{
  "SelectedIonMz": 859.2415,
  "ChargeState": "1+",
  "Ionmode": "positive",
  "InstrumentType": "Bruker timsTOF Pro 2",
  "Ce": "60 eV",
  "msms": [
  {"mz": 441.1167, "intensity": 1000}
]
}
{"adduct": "[2M+Na]+", "formula": "C20H17F3N4O3"}
